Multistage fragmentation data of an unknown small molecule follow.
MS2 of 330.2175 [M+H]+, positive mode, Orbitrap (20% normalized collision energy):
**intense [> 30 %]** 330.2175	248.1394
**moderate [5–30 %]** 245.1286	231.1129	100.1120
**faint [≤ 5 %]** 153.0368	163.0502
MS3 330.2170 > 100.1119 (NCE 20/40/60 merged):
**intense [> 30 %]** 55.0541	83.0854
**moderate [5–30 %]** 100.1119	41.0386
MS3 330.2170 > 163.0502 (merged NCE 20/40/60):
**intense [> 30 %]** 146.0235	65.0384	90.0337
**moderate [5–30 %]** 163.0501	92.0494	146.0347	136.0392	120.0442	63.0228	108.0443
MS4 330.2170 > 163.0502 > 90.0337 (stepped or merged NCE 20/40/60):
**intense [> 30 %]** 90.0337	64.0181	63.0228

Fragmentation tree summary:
C19H28N3O2+ -(C13H14N2O2)-> C6H14N+
C19H28N3O2+ -(C11H21N)-> C8H7N2O2+ -(C2H3NO2)-> C6H4N+
Which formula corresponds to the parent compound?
C19H27N3O2
Structure, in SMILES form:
O=C(Nc1cccc(C(=O)N2CCCCC2)c1)NC1CCCCC1
